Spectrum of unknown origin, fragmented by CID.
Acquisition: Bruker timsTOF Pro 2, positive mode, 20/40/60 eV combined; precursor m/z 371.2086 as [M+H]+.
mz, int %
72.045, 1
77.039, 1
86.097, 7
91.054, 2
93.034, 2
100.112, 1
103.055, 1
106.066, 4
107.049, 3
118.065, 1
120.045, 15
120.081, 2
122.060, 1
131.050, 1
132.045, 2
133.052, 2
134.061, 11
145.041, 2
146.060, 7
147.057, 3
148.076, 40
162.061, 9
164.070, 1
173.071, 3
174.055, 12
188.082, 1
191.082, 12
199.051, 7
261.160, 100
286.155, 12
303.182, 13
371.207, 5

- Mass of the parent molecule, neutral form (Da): 370.2005
- What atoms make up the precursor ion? C20H27N4O3+
- Annotate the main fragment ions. 303.182 C16H23N4O2+; 261.160 C15H21N2O2+; 174.055 C10H8NO2+; 148.076 C9H10NO+; 120.045 C7H6NO+
- Which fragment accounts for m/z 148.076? C9H10NO+
- Mass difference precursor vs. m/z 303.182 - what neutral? C4H4O
- Which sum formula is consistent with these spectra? C20H26N4O3
- DBE: 10
- Which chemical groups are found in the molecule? amide, aniline nitrogen, benzene ring
- SMILES: CCC(CC)NC(=O)C1CN(Cc2noc(C3CC3)n2)c2ccccc2O1
